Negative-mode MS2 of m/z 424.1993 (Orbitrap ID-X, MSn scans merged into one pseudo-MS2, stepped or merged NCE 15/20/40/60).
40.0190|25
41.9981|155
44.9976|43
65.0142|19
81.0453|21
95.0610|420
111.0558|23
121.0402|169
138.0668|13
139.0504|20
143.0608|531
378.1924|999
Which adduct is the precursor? [M+HCOO]-. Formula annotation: C21H25N5O2. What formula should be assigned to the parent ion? C22H26N5O4-. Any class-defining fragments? 41.9981 = cyanate. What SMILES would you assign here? Cc1cc(CC(=O)NC2CC(Cn3ccnc3-c3ccccc3)CC2O)n[nH]1.
